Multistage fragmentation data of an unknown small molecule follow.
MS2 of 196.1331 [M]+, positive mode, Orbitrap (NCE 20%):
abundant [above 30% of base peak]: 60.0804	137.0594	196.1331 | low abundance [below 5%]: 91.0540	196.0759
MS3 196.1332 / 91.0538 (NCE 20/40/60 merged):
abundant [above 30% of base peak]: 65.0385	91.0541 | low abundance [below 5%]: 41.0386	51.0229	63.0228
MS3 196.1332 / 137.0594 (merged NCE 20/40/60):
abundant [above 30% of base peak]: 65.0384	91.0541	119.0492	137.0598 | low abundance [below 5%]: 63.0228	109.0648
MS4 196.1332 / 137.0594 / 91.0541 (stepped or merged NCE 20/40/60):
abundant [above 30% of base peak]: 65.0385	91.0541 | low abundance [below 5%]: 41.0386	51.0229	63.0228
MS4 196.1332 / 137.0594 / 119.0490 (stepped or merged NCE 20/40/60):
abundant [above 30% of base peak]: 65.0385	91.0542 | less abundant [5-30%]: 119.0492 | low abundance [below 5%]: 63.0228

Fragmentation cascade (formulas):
C11H18NO2+, minus C4H11NO2 gives C7H7+
C11H18NO2+, minus C3H9N gives C8H9O2+, minus CH2O2 gives C7H7+
C11H18NO2+, minus C3H9N gives C8H9O2+, minus H2O gives C8H7O+
FORMULA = C11H18NO2+
SMILES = C[N+](C)(C)CCc1ccc(O)c(O)c1
NAME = Coryneine
